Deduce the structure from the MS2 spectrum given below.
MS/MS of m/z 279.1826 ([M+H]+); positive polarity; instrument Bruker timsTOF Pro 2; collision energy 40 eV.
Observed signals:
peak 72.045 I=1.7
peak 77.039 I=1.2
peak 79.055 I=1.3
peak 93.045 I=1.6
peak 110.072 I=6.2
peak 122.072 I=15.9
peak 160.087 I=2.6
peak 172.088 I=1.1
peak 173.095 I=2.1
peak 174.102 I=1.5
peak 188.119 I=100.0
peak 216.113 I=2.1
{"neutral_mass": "278.1743", "precursor_ion": "C14H23N4O2+", "fragments": "188.119 C11H14N3+; 122.072 C6H8N3+; 110.072 C5H8N3+", "formula": "C14H22N4O2", "rdbe": "6", "groups": "amide; alcohol; aniline nitrogen; piperidine; pyrimidine", "smiles": "Cc1cnc(N2CCCC(O)(CC(=O)N(C)C)C2)nc1"}
